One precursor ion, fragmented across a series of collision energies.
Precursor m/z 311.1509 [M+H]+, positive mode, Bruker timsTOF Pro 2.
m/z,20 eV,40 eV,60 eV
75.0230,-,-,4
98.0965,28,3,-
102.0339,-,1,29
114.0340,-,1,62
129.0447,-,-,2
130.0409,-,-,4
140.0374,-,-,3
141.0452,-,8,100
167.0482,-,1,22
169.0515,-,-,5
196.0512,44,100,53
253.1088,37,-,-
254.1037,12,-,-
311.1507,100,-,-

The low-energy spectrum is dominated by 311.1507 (C17H19N4O2+), the high-energy spectrum by 141.0452 (C9H5N2+).
1. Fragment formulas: 254.1037 C15H14N2O2+; 253.1088 C14H13N4O+; 196.0512 C11H6N3O+; 141.0452 C9H5N2+; 102.0339 C7H4N+; 98.0965 C6H12N+
2. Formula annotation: C17H18N4O2
3. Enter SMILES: c1cn(-c2cccc(C#N)c2)nc1C(=O)N1CCCOC(C)C1
4. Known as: 3-[3-(2-methyl-1,4-oxazepane-4-carbonyl)-1H-pyrazol-1-yl]benzonitrile
